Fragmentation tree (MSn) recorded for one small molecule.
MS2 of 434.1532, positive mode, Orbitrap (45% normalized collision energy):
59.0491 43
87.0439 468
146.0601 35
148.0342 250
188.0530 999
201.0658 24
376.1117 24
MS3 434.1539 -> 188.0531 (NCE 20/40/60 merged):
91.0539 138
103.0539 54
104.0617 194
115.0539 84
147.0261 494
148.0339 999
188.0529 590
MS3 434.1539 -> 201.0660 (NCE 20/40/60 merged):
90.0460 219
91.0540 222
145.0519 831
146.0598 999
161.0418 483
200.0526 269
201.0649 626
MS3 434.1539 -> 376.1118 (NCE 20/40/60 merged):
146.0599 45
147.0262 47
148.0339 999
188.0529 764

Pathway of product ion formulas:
C24H24N3O3S+ -(C13H14N2O3)-> C11H10NS+
C24H24N3O3S+ -(C13H15NOS)-> C11H9N2O2+
C24H24N3O3S+ -(C3H6O)-> C21H18N3O2S+
How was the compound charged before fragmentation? [M+H]+. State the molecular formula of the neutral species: C24H23N3O3S. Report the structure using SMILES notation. C(c1nn(Cc2nc(-c3ccc(C)cc3)cs2)c(=O)c2ccccc12)C1OCCCO1. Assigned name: PHT-7.3.
